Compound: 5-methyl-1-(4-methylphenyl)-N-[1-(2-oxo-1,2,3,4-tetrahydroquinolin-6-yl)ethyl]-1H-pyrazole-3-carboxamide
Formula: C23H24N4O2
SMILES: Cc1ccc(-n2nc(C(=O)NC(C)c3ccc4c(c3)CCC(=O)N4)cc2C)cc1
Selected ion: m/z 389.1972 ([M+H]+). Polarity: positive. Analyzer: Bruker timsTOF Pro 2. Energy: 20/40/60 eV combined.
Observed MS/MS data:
INTENSE [over 30%]: 174.092 [C11H12NO+]; 199.088 [C12H11N2O+]; 216.114 [C12H14N3O+] | MODERATE [5 to 30%]: 103.054 [C8H7+]; 155.059; 217.096 [C12H13N2O2+]; 217.112 | FAINT [up to 5%]: 104.056; 117.058 [C8H7N+]; 130.068; 132.082 [C9H10N+]; 144.082 [C10H10N+]; 146.096 [C10H12N+]; 156.070 [C10H8N2+]
Ion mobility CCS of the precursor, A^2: 294.5
